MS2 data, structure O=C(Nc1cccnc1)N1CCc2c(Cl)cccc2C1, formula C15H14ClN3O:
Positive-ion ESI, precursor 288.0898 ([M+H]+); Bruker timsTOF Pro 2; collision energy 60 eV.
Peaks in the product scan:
abundant (>30%) at m/z 121.040 [C6H5N2O+].
less abundant (5-30%) at m/z 78.034 [C5H4N+],93.045 [C5H5N2+],94.029.
low abundance (<5%) at m/z 66.034 [C4H4N+],115.055 [C9H7+],116.062 [C9H8+].
CCS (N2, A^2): 172.6
